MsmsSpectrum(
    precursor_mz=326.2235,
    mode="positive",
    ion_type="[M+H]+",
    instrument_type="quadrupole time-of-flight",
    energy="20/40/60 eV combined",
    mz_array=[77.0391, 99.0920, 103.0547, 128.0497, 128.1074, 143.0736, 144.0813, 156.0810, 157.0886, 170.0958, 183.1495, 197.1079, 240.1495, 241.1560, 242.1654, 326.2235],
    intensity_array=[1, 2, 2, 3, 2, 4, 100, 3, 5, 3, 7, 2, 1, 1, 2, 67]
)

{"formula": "C20H27N3O", "smiles": "Cc1cc(CN2CCN(C(=O)C(C)(C)C)CC2)c2ccccc2n1"}
